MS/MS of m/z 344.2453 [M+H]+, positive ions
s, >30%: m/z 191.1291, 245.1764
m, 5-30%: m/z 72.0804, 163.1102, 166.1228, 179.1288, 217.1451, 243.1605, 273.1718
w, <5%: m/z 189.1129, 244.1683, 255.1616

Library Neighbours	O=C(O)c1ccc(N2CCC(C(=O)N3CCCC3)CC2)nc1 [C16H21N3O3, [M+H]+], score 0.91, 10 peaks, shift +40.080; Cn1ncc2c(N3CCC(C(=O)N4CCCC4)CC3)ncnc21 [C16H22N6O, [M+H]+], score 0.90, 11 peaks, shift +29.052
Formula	C19H29N5O
Fragments	273.1718 C15H21N4O+, 245.1764 C14H21N4+, 217.1451 C12H17N4+, 191.1291 C10H15N4+, 72.0804 C4H10N+
Neutral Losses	C4H9N (pyrrolidine) to 273.1718
Smiles	O=C(C1CCN(c2cc(N3CCCCC3)ncn2)CC1)N1CCCC1
Instrument	Orbitrap ID-X
Collision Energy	NCE 60%
